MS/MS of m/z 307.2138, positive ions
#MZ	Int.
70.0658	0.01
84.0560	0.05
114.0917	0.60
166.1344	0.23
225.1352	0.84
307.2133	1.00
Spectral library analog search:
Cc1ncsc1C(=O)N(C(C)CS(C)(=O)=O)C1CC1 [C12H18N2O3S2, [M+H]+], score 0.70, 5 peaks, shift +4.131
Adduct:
[M+H]+
Q: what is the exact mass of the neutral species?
306.2056
Formula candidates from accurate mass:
C13H27FN4O3 (-0.6 ppm), C9H26N10S (+0.9 ppm), C16H26N4O2 (+3.1 ppm), C13H30N4O2S (-7.9 ppm); 11 CHNOPSFCl formulas within 10 ppm
Composition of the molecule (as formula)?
C16H26N4O2
Give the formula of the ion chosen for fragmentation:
C16H27N4O2+
Give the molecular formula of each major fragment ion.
225.1352 C10H17N4O2+; 166.1344 C9H16N3+; 114.0917 C6H12NO+
Annotation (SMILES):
O=C(CNCC1CCCO1)Nc1ccnn1C1CCCCC1
Instrument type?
Bruker timsTOF Pro 2
Collision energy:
20 eV
